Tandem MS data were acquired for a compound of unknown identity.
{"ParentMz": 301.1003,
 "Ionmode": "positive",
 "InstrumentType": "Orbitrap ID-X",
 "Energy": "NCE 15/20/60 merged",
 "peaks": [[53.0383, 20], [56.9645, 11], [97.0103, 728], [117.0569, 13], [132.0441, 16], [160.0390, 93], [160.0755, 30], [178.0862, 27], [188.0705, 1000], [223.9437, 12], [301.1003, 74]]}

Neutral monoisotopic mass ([M+H]+): 301.1003 - 1.0073 = 300.0930 Da
How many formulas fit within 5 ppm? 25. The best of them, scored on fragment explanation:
C16H16N2O2S -0.8 ppm, 99%
C7H18FN6O2PS -1.1 ppm, 99%
C8H18ClFN6OS -1.7 ppm, 93%
C13H14F2N2O4 +2.9 ppm, 62%
C13H17FN2O3S -4.6 ppm, 99%
Rather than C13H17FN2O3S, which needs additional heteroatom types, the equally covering C16H16N2O2S is selected (-0.8 ppm, RDBE 10).
Product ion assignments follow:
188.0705 C11H10NO2+, loss of C5H7NS
160.0390 C9H6NO2+, loss of C7H11NS
97.0103 C5H5S+, loss of C11H12N2O2
Pieces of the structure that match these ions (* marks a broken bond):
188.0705 *C(=O)c1ccc2c(c1)CC(=O)N2CC
160.0390 *C(=O)c1ccc2c(c1)CC(=O)N2*
97.0103 *Cc1cccs1
These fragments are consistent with 1-ETHYL-2-OXO-N-[(THIOPHEN-2-YL)METHYL]-2,3-DIHYDRO-1H-INDOLE-5-CARBOXAMIDE, C16H16N2O2S (CCN1C(=O)Cc2cc(C(=O)NCc3cccs3)ccc21).
